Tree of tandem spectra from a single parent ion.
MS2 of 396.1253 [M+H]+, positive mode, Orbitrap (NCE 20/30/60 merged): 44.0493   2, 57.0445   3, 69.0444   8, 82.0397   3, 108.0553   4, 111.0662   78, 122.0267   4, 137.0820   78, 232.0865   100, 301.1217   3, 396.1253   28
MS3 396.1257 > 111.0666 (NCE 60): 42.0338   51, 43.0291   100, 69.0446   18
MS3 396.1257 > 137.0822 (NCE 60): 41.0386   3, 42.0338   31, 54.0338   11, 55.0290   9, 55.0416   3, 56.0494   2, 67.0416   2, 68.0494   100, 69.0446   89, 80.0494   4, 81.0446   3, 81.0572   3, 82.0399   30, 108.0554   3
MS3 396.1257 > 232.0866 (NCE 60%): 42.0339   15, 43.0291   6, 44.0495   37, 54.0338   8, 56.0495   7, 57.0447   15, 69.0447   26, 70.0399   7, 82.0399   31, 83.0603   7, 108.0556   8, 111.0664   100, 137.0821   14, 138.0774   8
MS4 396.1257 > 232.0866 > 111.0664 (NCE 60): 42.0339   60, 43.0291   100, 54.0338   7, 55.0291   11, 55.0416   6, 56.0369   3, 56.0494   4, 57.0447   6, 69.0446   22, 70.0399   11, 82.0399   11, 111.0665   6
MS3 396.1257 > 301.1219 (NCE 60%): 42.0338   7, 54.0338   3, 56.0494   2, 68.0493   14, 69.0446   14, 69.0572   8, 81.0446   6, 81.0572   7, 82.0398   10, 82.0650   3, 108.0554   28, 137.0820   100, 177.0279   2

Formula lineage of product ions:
C17H23ClN5O2S+ -(C13H16ClNO2S)-> C4H7N4+
C17H23ClN5O2S+ -(C11H14ClNO2S)-> C6H9N4+
C17H23ClN5O2S+ -(C10H9Cl)-> C7H14N5O2S+ -(C3H7NO2S)-> C4H7N4+
C17H23ClN5O2S+ -(CH5NO2S)-> C16H18ClN4+
Question: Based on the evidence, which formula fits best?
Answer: C17H22ClN5O2S
Question: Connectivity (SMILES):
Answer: CC(NS(C)(=O)=O)c1nnc(N2CC=C(c3cccc(Cl)c3)CC2)n1C
